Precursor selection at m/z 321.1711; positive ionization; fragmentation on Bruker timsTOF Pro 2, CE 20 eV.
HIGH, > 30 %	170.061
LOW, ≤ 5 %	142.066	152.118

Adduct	[M+H]+
Neutral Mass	320.1637
Formula	C19H20N4O
Precursor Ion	C19H21N4O+
Fragments	170.061 C11H8NO+, 142.066 C10H8N+
Smiles	O=C(Cc1cccc2cccnc12)N1CCCC(n2cccn2)C1
